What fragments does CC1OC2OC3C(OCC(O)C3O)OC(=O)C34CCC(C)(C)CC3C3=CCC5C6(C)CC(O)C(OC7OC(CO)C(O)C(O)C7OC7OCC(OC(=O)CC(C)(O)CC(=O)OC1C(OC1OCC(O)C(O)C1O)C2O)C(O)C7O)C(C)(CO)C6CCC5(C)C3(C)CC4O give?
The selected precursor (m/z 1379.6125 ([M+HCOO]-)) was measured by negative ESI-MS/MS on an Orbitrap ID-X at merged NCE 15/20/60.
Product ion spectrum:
- +++, over 30%: 71.0132 [C3H3O2-]	83.0132 [C4H3O2-]	85.0288 [C4H5O2-]	87.0081 [C3H3O3-]	89.0237 [C3H5O3-]	101.0237 [C4H5O3-]	113.0238 [C5H5O3-]	125.0236 [C6H5O3-]	131.0342 [C5H7O4-]
- ++, 5 to 30%: 73.0288 [C3H5O2-]	115.0393 [C5H7O3-]	143.0343 [C6H7O4-]	191.0555 [C7H11O6-]	393.3156	409.3103	421.3091
